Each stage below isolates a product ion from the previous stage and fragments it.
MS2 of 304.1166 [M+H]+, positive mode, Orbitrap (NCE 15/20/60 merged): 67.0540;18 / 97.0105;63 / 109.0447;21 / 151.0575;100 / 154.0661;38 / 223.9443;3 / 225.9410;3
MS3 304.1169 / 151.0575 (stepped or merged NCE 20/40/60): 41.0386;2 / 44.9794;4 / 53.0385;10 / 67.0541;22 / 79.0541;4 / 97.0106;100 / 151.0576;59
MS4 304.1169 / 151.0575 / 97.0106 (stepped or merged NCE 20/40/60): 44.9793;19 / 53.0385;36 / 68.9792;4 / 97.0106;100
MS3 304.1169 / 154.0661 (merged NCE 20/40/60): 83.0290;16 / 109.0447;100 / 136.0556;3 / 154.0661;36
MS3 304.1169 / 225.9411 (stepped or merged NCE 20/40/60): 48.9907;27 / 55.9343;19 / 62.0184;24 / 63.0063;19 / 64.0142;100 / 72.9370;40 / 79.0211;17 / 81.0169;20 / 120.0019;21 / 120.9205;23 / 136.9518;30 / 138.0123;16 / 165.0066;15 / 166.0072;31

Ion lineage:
C17H19FNOS+, minus C8H8FNO gives C9H11S+, minus C4H6 gives C5H5S+
C17H19FNOS+, minus C9H10S gives C8H9FNO+
Which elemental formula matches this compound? C17H18FNOS
Write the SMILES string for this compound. C1(NC(=O)Cc2ccc(F)cc2)(c2cccs2)CCCC1
